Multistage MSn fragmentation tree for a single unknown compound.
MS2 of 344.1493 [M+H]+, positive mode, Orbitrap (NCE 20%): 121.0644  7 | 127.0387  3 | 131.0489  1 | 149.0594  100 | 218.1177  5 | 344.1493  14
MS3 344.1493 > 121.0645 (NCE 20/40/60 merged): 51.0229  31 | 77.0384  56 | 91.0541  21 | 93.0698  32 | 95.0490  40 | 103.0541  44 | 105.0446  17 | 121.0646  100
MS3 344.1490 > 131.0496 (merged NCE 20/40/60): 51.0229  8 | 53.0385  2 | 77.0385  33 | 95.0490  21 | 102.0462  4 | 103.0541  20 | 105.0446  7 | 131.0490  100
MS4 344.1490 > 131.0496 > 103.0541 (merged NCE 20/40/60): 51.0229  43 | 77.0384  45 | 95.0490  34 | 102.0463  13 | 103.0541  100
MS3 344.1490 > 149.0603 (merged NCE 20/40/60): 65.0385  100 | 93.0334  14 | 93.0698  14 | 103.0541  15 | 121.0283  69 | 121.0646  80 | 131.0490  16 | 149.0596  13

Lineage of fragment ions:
C19H22NO5+ -(C11H13NO4)-> C8H9O+
C19H22NO5+ -(C10H15NO4)-> C9H7O+ -(CO)-> C8H7+
C19H22NO5+ -(C10H13NO3)-> C9H9O2+
{"formula": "C19H21NO5", "smiles": "CCOc1ccccc1C(=O)N1CCC(Oc2cc(C)oc(=O)c2)C1"}
